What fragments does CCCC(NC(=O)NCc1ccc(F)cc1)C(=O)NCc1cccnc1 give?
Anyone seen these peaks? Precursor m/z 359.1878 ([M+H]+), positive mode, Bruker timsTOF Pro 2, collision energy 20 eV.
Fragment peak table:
s, above 30% of base peak: m/z 208.145
m, 5-30%: m/z 109.077, 223.124 [C12H16FN2O+], 251.120 [C13H16FN2O2+], 359.188 [C19H24FN4O2+]
w, below 5%: m/z 234.124 [C12H16N3O2+]
Ion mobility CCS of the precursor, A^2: 179.5
